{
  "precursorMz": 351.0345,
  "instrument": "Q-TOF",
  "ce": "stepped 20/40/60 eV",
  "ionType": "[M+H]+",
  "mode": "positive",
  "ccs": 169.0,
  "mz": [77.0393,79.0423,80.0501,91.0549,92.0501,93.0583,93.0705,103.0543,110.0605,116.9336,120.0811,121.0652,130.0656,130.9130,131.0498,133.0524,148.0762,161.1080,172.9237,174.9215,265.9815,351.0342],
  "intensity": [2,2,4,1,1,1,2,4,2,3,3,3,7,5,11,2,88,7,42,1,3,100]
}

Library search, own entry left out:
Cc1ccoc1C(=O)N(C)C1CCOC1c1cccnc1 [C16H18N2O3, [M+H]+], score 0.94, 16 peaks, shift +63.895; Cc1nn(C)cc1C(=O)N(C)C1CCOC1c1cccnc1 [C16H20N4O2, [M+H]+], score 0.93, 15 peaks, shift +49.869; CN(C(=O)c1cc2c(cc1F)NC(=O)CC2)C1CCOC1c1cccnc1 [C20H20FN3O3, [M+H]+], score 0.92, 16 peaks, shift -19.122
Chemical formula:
C15H15BrN2O3
For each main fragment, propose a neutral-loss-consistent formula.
172.9237 C5H2BrO2+; 161.1080 C10H13N2+; 148.0762 C9H10NO+; 131.0498 C9H7O+; 130.0656 C9H8N+
Best-matching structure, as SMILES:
CN(C(=O)c1ccoc1Br)C1CCOC1c1cccnc1
Which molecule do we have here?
2-bromo-N-methyl-N-[(2R,3S)-2-(pyridin-3-yl)oxolan-3-yl]furan-3-carboxamide
